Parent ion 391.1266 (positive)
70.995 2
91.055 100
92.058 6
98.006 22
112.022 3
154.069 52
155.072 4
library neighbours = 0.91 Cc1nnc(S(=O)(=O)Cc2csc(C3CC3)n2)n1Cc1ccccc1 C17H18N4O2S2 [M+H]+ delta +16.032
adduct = [M+H]+
formula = C18H22N4O2S2
precursor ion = C18H23N4O2S2+
fragments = 154.069 C8H12NS+; 98.006 C4H4NS+; 91.055 C7H7+
diagnostic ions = 91.055 = benzyl/tropylium
smiles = Cc1nnc(S(=O)(=O)Cc2csc(C(C)(C)C)n2)n1Cc1ccccc1
instrument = Bruker timsTOF Pro 2
collision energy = 40 eV
ccs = 189.5
